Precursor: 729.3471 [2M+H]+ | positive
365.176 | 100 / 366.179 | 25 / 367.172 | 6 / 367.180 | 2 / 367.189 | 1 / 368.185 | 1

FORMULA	C16H24N6O2S
INSTRUMENT	Bruker timsTOF Pro 2
COLLISION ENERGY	20 eV
CCS	272.5
